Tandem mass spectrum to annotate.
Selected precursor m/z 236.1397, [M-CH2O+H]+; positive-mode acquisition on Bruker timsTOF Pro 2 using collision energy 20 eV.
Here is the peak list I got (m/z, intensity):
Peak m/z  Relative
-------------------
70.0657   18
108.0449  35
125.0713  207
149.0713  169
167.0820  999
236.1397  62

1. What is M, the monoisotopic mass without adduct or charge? 265.1426
2. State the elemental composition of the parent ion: C12H18N3O2+
3. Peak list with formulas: 167.0820 C8H11N2O2+; 149.0713 C8H9N2O+; 125.0713 C6H9N2O+; 108.0449 C6H6NO+
4. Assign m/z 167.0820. C8H11N2O2+
5. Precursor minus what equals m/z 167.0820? C4H7N
6. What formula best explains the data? C13H19N3O3
7. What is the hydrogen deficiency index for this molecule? 6
8. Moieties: lactam; urea; piperazine; furan
9. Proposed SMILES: Cc1ccc(CCNC(=O)N2CC(=O)NC(C)C2)o1
